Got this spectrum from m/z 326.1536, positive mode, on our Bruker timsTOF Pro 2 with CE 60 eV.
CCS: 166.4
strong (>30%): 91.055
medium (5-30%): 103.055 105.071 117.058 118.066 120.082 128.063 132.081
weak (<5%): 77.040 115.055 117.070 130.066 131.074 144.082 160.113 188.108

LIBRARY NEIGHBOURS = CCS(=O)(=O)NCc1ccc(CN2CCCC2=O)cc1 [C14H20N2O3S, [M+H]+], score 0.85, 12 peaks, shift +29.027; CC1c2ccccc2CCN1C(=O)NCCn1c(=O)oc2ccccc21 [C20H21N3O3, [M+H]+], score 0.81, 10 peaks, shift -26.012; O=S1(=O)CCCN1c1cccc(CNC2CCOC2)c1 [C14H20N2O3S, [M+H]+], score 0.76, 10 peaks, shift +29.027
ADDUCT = [M+H]+
NEUTRAL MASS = 325.1460
FORMULA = C15H23N3O3S
GROUPS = lactam, sulfonamide, benzene ring
SMILES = N1(Cc2ccc(CNS(=O)(=O)N(C)CC)cc2)CCCC1=O
NAME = 1-{[4-({[ethyl(methyl)sulfamoyl]amino}methyl)phenyl]methyl}pyrrolidin-2-one
